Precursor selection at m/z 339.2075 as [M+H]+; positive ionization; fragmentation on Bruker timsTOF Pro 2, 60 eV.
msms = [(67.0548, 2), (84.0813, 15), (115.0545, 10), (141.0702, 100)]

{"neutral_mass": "338.1994", "candidate_formulas": "C14H26N8S (+0.3 ppm), C21H26N2O2 (+2.4 ppm), C18H30N2O2S (-7.6 ppm); 30 CHNOPSFCl formulas within 10 ppm", "formula": "C21H26N2O2", "rdbe": "10", "smiles": "O=C(Cc1cccc2ccccc12)NC1CCCC1N1CCC(O)C1"}
